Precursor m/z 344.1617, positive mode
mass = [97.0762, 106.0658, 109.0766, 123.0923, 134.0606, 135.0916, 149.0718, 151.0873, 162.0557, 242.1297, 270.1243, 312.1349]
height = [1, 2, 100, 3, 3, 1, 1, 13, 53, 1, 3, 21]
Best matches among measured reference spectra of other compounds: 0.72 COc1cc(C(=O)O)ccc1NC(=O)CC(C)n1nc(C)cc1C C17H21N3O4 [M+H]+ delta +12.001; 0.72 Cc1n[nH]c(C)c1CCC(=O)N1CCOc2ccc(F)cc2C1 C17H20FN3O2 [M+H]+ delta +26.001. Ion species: [M+H]+. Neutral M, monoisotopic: 343.1532. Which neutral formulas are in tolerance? C15H28ClF2NOS (-1.2 ppm), C18H21N3O4 (+3.5 ppm), C16H18FN7O (-3.7 ppm), C15H25N3O4S (-6.3 ppm), C11H26FN5O2S2 (+9.4 ppm); 50 CHNOPSFCl formulas within 10 ppm. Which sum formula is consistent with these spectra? C18H21N3O4. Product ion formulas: 312.1349 C17H18N3O3+, 162.0557 C9H8NO2+, 109.0766 C6H9N2+. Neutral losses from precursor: CH4O (methanol) to 312.1349. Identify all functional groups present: ester, amide, methoxy, benzene ring, pyrazole. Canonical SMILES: COC(=O)c1cccc2c1OCCN2C(=O)CCc1cnn(C)c1C. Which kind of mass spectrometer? Bruker timsTOF Pro 2. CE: 40 eV. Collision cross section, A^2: 168.9.
